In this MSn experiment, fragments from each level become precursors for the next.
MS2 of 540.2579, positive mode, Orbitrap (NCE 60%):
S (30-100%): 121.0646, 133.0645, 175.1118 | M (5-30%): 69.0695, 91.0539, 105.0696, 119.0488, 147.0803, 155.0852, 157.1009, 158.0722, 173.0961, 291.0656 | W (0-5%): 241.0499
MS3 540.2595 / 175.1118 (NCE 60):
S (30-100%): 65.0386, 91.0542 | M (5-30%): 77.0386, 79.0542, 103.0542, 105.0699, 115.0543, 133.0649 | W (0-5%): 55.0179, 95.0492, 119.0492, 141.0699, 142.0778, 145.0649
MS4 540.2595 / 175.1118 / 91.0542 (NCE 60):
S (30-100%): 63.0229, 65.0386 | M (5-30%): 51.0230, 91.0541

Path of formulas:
C30H38NO8+, minus C18H23NO7 gives C12H15O+, minus C5H8O gives C7H7+
adduct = [M+NH4]+
formula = C30H34O8
smiles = O(C)C(=O)C1(Cc2ccc(O)c(CC=C(C)C)c2)OC(=O)C(OC)=C1c1cc(O)c(O)c(CC=C(C)C)c1
